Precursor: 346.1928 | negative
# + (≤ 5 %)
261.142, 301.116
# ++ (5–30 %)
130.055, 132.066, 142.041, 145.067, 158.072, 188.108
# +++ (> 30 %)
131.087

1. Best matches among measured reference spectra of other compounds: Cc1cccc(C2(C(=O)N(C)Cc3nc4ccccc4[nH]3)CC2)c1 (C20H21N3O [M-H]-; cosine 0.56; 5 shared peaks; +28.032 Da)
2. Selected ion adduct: [M-H]-
3. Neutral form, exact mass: 347.1998
4. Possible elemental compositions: C22H25N3O (+0.9 ppm), C10H28F2N7O2P (-2.7 ppm), C14H26FN5O4 (+9.2 ppm), C12H28F3N5OS (+9.8 ppm); 28 CHNOPSFCl formulas within 10 ppm
5. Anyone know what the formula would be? C22H25N3O
6. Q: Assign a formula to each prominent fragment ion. 188.108 C12H14NO-, 158.072 C9H8N3-, 145.067 C10H9O-, 142.041 C8H4N3-, 131.087 C10H11-, 130.055 C8H6N2-
7. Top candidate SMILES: Cc1cc(C)cc(C2(C(=O)N(C)Cc3nc4ccccc4[nH]3)CCC2)c1
8. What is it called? N-[(1H-1,3-benzodiazol-2-yl)methyl]-1-(3,5-dimethylphenyl)-N-methylcyclobutane-1-carboxamide
9. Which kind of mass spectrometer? Bruker timsTOF Pro 2
10. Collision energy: 60 eV
11. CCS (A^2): 192.2
